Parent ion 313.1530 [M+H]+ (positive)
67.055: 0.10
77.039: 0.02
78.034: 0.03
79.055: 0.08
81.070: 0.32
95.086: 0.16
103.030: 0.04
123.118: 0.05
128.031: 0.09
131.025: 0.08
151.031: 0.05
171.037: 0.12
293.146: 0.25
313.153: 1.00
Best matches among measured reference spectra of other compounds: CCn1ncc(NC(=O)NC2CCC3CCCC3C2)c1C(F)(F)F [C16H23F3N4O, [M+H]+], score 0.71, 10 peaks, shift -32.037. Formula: C16H19F3N2O. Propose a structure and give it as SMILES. O=C(NCCC1CC2CCC1C2)c1cccnc1C(F)(F)F. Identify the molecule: N-(2-{bicyclo[2.2.1]heptan-2-yl}ethyl)-2-(trifluoromethyl)pyridine-3-carboxamide. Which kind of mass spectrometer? Bruker timsTOF Pro 2. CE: stepped 20/40/60 eV. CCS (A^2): 172.7.
